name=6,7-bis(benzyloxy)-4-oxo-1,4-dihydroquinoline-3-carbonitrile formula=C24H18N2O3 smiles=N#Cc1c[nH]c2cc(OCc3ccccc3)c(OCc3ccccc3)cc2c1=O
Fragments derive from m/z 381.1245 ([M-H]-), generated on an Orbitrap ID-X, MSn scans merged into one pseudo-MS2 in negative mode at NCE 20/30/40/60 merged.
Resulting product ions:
**strong [above 30% of base peak]** 143.0245, 171.0193 [C9H3N2O2-]
**medium [5-30%]** 64.0190, 88.0190, 115.0298, 156.0322 [C9H4N2O-], 199.0140 [C10H3N2O3-], 289.0605 [C17H9N2O3-], 290.0682 [C17H10N2O3-]
**weak [below 5%]** 65.9982, 92.0139, 155.0245 [C9H3N2O-], 184.0270 [C10H4N2O2-]
